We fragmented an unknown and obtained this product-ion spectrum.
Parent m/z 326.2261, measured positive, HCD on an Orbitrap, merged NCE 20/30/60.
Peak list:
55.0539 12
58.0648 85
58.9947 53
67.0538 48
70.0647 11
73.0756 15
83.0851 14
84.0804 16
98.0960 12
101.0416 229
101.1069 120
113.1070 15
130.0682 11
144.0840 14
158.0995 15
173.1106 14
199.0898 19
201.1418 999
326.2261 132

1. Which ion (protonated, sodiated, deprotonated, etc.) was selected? [M+H]+
2. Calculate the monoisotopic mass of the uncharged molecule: 325.2188
3. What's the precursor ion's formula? C17H32N3OS+
4. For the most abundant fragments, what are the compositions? 201.1418 C10H21N2S+, 101.1069 C5H13N2+, 101.0416 C5H9S+
5. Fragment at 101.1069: C5H13N2+
6. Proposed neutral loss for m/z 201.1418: C7H11NO
7. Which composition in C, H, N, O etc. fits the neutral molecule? C17H31N3OS
8. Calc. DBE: 4
9. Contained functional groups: tertiary amine, urea, thioether
10. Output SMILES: O=C(NC1CCCCC1)N1CCCN(C2CCSCC2)CC1
